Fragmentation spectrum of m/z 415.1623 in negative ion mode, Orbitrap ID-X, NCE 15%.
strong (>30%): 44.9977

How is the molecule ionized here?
[M+HCOO]-
Which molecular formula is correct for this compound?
C19H22N4O4
Any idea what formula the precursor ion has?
C20H23N4O6-
Putative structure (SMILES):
COc1ccc2c(=O)n(CC(=O)N3CCN(C(=O)C4CC4)CC3)cnc2c1
